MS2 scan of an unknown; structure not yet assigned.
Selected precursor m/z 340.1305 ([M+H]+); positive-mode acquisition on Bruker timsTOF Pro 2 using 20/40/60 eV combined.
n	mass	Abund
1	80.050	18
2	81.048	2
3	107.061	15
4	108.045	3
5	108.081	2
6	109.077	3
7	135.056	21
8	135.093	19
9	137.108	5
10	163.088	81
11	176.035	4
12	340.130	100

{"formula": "C18H17N3O4", "smiles": "n1c(C2CC2)c(C(=O)Nc2ccc3oc(C(=O)O)cc3c2)cn1CC"}
